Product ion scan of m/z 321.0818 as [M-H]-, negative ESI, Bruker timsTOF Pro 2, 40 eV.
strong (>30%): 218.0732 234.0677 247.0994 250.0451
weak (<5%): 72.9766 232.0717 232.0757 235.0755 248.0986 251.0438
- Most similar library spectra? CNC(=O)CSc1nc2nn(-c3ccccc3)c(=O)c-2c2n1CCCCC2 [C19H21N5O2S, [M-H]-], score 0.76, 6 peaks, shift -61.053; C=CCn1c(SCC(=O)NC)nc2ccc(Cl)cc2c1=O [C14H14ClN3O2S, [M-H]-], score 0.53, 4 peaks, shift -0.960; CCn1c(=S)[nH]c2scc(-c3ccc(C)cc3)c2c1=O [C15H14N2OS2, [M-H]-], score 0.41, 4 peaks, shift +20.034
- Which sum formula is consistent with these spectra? C17H14N4OS
- Precursor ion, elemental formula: C17H13N4OS-
- Assign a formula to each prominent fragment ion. 250.0451 C14H8N3S-, 218.0732 C14H8N3-, 72.9766 C2HOS-
- Molecular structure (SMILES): CNC(=O)CSc1nc2ccccc2c2nc3ccccc3n12
